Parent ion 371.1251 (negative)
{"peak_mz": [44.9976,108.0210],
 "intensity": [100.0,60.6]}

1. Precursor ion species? [M+HCOO]-
2. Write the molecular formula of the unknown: C18H18N2O4
3. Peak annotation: 108.0210 C6H4O2-
4. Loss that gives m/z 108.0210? C13H15N2O4
5. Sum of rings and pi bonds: 11
6. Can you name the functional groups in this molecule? amide; methoxy; benzene ring
7. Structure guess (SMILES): COc1ccccc1OCC(=O)N1c2ccccc2CC1C(N)=O
8. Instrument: Orbitrap ID-X
9. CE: 60% (normalized)
